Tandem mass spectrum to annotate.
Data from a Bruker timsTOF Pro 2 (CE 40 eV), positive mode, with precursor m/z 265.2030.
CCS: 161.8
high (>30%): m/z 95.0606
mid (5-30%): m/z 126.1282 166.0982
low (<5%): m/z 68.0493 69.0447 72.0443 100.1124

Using [M+H]+, the arithmetic 265.2030 - 1.0073 gives 264.1957 Da for M.
Entry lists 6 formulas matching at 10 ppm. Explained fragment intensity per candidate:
C11H25FN4O2 -1.6 ppm, 7%
C14H24N4O +2.7 ppm, 100%
C12H29N2O2P -3.6 ppm, 19%
C13H29ClN2O -4.2 ppm, 14%
C7H21FN10 +8.5 ppm, 17%
Most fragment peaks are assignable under C14H24N4O, so it is kept (+2.7 ppm, RDBE 5).
Main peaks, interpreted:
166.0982 C8H12N3O+, loss of C6H13N
126.1282 C8H16N+, loss of C6H9N3O
95.0606 C5H7N2+, loss of C9H18N2O
Rough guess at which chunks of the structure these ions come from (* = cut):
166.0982 *CCNC(=O)C(C)n1cccn1
126.1282 *CCN1CCCC(C)C1
95.0606 *C(C)n1cccn1
Our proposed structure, n1(C(C)C(=O)NCCN2CCCC(C)C2)cccn1, matches the formula C14H24N4O.
